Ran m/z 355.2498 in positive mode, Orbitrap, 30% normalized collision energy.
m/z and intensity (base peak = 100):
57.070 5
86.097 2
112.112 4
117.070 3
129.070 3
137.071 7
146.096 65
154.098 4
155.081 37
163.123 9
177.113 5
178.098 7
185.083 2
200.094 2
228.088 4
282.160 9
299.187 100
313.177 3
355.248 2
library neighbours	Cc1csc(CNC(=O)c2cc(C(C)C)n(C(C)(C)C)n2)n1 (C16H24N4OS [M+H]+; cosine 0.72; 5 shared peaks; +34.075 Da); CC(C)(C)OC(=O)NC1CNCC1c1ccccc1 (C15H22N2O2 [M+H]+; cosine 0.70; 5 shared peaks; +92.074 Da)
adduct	[M+H]+
candidate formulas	C21H30N4O (+1.6 ppm), C21H38S2 (+2.9 ppm), C19H35N2O2P (-3.1 ppm), C20H35ClN2O (-3.6 ppm); 11 CHNOPSFCl formulas within 5 ppm
formula	C21H30N4O
fragments	299.187 C17H23N4O+, 163.123 C10H15N2+, 146.096 C10H12N+
smiles	CC(C)c1cc(C(=O)N2CC(N)C(c3ccccc3)C2)nn1C(C)(C)C
